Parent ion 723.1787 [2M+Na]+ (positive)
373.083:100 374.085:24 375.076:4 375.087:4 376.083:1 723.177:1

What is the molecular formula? C16H18N2O5S. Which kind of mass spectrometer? Bruker timsTOF Pro 2. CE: 20 eV. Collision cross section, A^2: 250.9.
